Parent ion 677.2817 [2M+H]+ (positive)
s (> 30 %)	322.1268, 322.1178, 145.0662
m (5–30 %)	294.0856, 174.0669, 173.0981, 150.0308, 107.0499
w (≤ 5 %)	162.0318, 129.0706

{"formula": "C18H18N4O3", "precursor_ion": "C36H37N8O6+", "fragments": "322.1178 C18H16N3O3+; 294.0856 C16H12N3O3+; 174.0669 C9H8N3O+; 173.0981 C12H13O+; 162.0318 C7H4N3O2+; 150.0308 C6H4N3O2+; 145.0662 C10H9O+; 107.0499 C7H7O+", "smiles": "C(N)(=O)c1nccnc1C(=O)N1CCC2(CCc3ccccc3O2)C1", "instrument": "Bruker timsTOF Pro 2", "collision_energy": "60 eV", "ccs": "261.0"}
